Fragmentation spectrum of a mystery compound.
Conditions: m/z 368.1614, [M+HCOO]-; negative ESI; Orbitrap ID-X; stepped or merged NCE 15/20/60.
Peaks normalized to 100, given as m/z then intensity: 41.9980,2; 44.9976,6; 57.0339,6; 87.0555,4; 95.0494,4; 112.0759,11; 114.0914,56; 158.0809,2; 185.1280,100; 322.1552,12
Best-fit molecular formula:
C16H22FN3O3
Suggested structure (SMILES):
CCNC(=O)NC1CCCC(OC(=O)Nc2ccc(F)cc2)C1
